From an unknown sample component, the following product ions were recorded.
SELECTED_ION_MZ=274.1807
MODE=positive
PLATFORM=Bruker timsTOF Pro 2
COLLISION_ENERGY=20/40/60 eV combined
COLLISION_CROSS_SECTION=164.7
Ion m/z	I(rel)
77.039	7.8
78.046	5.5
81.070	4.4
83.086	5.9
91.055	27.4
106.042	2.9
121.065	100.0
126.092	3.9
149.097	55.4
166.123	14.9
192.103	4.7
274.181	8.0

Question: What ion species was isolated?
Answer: [M+H-H2O]+
Question: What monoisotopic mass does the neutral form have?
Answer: 291.1834
Question: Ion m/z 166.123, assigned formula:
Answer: C10H16NO+
Question: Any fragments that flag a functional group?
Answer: 91.055 = benzyl/tropylium; 77.039 = phenyl
Question: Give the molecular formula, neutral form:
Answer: C17H25NO3
Question: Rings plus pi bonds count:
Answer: 6
Question: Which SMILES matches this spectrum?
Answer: COc1cccc(CC(C)NC(=O)CC2(O)CCCC2)c1
